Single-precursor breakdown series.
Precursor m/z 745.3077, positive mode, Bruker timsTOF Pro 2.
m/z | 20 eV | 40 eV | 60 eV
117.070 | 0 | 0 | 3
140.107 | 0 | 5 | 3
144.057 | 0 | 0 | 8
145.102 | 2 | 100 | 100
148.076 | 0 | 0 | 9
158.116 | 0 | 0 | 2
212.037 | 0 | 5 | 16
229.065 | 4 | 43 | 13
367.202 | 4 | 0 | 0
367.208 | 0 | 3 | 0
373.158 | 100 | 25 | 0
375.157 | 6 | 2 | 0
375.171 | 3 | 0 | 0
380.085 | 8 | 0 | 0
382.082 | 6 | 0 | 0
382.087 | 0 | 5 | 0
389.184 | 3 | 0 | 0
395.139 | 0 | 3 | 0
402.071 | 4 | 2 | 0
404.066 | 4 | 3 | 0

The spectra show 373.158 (C20H25N2O3S+) as the strongest signal at low energy, with 145.102 (C11H13+) taking its place at high energy.
Question: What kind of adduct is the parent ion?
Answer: [2M+H]+
Question: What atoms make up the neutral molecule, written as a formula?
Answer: C20H24N2O3S
Question: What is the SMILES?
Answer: Cc1cc(S(N)(=O)=O)cc(C(=O)NC2CC(C)(C)c3ccccc32)c1C
